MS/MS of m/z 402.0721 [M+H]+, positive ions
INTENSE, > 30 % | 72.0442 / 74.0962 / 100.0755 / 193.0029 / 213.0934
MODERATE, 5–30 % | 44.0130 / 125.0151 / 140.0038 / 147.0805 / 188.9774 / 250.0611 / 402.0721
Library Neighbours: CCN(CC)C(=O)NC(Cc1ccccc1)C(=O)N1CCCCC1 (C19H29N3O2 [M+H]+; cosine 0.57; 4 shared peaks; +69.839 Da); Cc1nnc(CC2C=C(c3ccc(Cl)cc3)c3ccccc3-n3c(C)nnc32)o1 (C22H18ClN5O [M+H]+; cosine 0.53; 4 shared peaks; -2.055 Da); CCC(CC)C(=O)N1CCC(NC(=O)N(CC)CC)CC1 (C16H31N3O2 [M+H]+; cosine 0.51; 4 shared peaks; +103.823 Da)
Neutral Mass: 401.0635
Formula: C16H20ClN3O3S2
Diagnostic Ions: 125.0151 = chlorobenzyl
Smiles: CCN(CC)C(=O)Cc1csc(NS(=O)(=O)c2cccc(Cl)c2C)n1
Instrument: Orbitrap ID-X
Collision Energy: merged NCE 20/45/60
